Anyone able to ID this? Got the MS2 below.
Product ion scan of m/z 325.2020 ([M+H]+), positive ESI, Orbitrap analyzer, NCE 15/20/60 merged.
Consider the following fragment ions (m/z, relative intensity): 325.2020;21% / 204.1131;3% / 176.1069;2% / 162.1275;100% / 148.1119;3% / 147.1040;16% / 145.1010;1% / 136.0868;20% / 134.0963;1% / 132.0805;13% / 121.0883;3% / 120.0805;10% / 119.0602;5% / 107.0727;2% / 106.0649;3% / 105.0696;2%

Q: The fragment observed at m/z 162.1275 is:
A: C11H16N+
Q: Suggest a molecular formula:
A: C19H24N4O
Q: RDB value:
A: 10
Q: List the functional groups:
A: amide, aniline nitrogen, benzene ring, pyridine
Q: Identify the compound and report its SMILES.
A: CCC(Nc1ccc(C)cc1C)C(=O)NN=Cc1cccc(C)n1
